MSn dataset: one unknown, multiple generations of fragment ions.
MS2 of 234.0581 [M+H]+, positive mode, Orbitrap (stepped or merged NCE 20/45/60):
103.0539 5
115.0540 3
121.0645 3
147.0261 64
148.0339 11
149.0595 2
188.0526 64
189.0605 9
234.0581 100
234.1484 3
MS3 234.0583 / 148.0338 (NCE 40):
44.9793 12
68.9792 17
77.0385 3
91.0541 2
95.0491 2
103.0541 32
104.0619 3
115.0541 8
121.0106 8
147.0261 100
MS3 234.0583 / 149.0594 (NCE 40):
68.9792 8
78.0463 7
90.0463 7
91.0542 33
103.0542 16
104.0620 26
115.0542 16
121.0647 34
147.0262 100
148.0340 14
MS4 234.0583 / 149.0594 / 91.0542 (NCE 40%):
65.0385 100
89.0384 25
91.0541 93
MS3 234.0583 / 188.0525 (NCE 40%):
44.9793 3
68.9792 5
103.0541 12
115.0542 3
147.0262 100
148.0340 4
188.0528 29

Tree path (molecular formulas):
C12H12NO2S+, minus CH2O2 gives C11H10NS+
{"formula": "C12H11NO2S", "smiles": "Cc1nc(-c2ccc(CC(=O)O)cc2)cs1", "name": "2-[4-(2-methyl-1,3-thiazol-4-yl)phenyl]acetic acid"}
